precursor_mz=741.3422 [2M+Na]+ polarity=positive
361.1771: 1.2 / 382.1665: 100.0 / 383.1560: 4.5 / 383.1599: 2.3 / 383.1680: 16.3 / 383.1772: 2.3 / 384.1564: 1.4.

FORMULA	C18H22FN5O2
INSTRUMENT	Bruker timsTOF Pro 2
COLLISION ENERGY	20/40/60 eV combined
CCS	264.9
